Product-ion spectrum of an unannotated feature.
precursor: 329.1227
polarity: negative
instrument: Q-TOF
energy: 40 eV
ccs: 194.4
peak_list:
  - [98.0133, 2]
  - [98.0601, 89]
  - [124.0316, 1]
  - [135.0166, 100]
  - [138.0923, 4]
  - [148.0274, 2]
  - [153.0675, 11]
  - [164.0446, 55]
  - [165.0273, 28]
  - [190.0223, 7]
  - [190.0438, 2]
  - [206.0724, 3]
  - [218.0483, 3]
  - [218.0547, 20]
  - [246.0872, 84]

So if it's [M-H]-, the molecule itself is 329.1227 + 1.0073 = 330.1300 Da.
58 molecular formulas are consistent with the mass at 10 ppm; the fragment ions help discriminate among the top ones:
C12H22N6OS2 +1.0 ppm, 98%
C14H17F3N4O2 -1.2 ppm, 97%
C15H21F2N2O2P -2.7 ppm, 99%
C13H23N4O2PS +6.2 ppm, 99%
Coverage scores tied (C14H17F3N4O2, C15H21F2N2O2P); formula set to C14H17F3N4O2 (-1.2 ppm, RDBE 7).
Peak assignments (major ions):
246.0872 C10H11F3N3O-, loss of C4H5NO
218.0547 C8H7F3N3O-, loss of C6H9NO
164.0446 C5H5F3N3-, loss of C9H11NO2
153.0675 C7H9N2O2-, loss of C7H7F3N2
138.0923 C8H12NO-, loss of C6H4F3N3O
135.0166 C4H2F3N2-, loss of C10H14N2O2
98.0601 C5H8NO-, loss of C9H8F3N3O
Q: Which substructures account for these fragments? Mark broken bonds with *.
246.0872 *C1(C(=O)NCc2nc(C(F)(F)F)c[nH]2)CCC1
164.0446 *NCc1nc(C(F)(F)F)c[nH]1
153.0675 *CNC(=O)C1(C(=O)N*)CCC1
138.0923 *C1(C(=O)NC2CC2)CCC1
Our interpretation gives N1-cyclopropyl-N'1-{[4-(trifluoromethyl)-1H-imidazol-2-yl]methyl}cyclobutane-1,1-dicarboxamide (C14H17F3N4O2): C1CCC1(C(=O)NCc1nc(C(F)(F)F)c[nH]1)C(=O)NC1CC1
